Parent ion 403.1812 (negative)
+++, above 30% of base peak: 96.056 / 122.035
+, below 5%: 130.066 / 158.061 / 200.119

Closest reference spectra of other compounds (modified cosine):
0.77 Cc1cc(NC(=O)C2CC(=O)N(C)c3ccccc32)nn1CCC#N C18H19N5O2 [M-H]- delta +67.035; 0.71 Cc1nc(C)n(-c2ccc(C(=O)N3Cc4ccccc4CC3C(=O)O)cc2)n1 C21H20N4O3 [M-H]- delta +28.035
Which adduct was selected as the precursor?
[M-H]-
Enter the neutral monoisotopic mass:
404.1882
State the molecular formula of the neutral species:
C20H28N4O3S
Interpreted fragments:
158.061 C10H8NO-; 122.035 C5H4N3O-; 96.056 C4H6N3-
Predicted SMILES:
CCN(CC(=O)Nc1cc(C)nn1C1CCS(=O)(=O)C1)c1ccc(C)cc1C
Instrument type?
Bruker timsTOF Pro 2
CE:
60 eV
Collision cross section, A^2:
201.9
